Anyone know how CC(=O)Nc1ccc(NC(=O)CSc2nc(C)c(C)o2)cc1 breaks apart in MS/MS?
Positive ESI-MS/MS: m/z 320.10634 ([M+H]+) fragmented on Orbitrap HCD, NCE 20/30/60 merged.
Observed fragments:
strong (>30%): 142.03179 [C6H8NOS+] 170.02688 [C7H8NO2S+]
medium (5-30%): 55.05392 82.06471 100.02108 [C4H6NS+] 121.07551 [C7H9N2+] 128.01603 [C5H6NOS+] 320.10616 [C15H18N3O3S+]
weak (<5%): 42.03363 [C2H4N+] 98.05962 [C5H8NO+] 149.07054 [C8H9N2O+] 302.09624 [C15H16N3O2S+]
